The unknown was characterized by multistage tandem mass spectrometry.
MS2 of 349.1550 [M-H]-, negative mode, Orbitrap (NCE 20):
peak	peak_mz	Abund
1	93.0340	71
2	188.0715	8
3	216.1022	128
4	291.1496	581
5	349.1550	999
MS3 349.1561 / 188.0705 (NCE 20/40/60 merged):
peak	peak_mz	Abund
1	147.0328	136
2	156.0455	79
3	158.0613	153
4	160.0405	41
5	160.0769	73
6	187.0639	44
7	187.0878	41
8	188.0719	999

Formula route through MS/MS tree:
C21H21N2O3-, minus C10H11NO gives C11H10NO2-
1. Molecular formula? C21H22N2O3
2. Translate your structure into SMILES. O=C(COc1ccccc1)Nc1ccc2c(c1)N(C(=O)C1CC1)CCC2
